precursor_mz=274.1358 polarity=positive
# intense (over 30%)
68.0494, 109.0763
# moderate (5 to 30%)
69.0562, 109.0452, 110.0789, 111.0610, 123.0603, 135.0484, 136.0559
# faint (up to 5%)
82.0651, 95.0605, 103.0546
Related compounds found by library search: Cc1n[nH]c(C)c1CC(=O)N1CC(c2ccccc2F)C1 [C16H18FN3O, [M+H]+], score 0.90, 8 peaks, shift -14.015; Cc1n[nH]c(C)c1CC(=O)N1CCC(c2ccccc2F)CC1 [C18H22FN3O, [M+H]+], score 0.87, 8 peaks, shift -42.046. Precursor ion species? [M+H]+. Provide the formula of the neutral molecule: C15H16FN3O. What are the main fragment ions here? 136.0559 C8H7FN+; 135.0484 C8H6FN+; 123.0603 C8H8F+; 111.0610 C7H8F+; 109.0763 C6H9N2+; 109.0452 C7H6F+; 95.0605 C5H7N2+; 68.0494 C4H6N+. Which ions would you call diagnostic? 109.0452 = fluorobenzyl. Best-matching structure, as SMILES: Cc1n[nH]c(C)c1CC(=O)N1Cc2cccc(F)c2C1. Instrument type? Bruker timsTOF Pro 2. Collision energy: 60 eV. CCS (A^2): 170.7.
